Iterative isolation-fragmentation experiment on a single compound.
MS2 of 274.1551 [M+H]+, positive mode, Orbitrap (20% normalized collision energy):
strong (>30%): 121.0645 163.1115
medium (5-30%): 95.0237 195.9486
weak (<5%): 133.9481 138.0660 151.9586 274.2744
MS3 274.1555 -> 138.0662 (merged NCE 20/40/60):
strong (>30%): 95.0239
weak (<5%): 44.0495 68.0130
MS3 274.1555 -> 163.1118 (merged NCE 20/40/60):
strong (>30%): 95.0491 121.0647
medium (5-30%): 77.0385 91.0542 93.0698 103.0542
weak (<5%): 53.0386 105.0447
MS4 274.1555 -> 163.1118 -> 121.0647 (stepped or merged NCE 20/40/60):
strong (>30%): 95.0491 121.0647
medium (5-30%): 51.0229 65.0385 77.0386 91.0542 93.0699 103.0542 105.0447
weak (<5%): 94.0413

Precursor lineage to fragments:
C15H20N3O2+ -(C9H12O)-> C6H8N3O+
C15H20N3O2+ -(C4H5N3O)-> C11H15O+ -(C3H6)-> C8H9O+
1. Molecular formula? C15H19N3O2
2. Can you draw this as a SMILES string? CC(C)Oc1ccc(C(C)NC(=O)c2cn[nH]c2)cc1
